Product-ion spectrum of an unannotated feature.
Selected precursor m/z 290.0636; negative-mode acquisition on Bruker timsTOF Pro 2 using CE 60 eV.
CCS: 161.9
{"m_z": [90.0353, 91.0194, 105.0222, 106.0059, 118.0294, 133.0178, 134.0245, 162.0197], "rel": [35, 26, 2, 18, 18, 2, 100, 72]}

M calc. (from [M-H]-): 290.0636 + 1.0073 = 291.0709 Da
Accurate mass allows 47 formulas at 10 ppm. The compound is C15H11F2NO3 (+0.6 ppm, 10 rings plus double bonds).
Key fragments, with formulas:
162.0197 C8H4NO3-, loss of C7H6F2
134.0245 C7H4NO2-, loss of C8H6F2O
118.0294 C7H4NO-, loss of C8H6F2O2
106.0059 C6H2O2-, loss of C9H8F2NO
91.0194 C6H3O-, loss of C9H7F2NO2
90.0353 C6H4N-, loss of C9H6F2O3
Parts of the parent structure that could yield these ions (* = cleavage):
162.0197 *Oc1cccc2c1NC(=O)CO2
Everything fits c1(F)cc(COc2cccc3c2NC(=O)CO3)ccc1F, a C15H11F2NO3 molecule.
